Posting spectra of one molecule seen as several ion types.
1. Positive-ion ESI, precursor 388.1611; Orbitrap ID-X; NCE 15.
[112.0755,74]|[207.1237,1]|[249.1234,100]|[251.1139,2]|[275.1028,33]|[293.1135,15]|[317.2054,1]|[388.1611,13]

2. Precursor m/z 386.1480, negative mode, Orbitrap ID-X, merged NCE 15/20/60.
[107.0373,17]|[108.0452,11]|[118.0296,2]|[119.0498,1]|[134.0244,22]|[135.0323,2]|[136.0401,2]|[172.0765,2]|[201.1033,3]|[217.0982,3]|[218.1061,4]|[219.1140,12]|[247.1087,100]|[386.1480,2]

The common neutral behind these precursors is 387.1538 from 388.1611 as [M+H]+, 387.1553 from 386.1480 as [M-H]-.
{"formula": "C18H21N5O5", "fragments": "from the [M+H]+ precursor, 275.1028 C14H15N2O4+, 249.1234 C13H17N2O3+, 112.0755 C6H10NO+", "smiles": "C1CN(C(=O)NCc2nc(C)no2)CCC1C(=O)Nc1ccc2c(c1)OCO2"}
